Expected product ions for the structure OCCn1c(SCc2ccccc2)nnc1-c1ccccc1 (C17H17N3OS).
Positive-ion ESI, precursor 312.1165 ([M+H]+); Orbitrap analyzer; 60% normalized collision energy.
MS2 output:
65.0382=3 73.9930=2 91.0539=100[C7H7+] 104.0491=5 177.0353=10[C8H7N3S+] 178.0432=9[C8H8N3S+]
